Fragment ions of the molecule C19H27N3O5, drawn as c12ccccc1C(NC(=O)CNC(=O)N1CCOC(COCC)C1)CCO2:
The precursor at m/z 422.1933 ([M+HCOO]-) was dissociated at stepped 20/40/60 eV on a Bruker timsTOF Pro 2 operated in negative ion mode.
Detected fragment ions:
93.034 ... 3 "C6H5O-"; 99.021 ... 7 "C3H3N2O2-"; 120.046 ... 11 "C7H6NO-"; 203.046 ... 7 "C10H7N2O3-"; 231.078 ... 79 "C12H11N2O3-"; 376.188 ... 100 "C19H26N3O5-"
